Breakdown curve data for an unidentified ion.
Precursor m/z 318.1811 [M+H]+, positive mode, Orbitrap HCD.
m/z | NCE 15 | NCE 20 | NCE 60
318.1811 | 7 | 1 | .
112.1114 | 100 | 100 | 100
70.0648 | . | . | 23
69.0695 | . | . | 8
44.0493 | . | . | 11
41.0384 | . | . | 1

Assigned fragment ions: 112.1114 C7H14N+, 70.0648 C4H8N+, 44.0493 C2H6N+
Which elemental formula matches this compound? C17H23N3O3
Proposed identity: 1-{[3-(3,4-dimethoxyphenyl)-1,2,4-oxadiazol-5-yl]methyl}-4-methylpiperidine
Structural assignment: COc1ccc(-c2noc(CN3CCC(C)CC3)n2)cc1OC
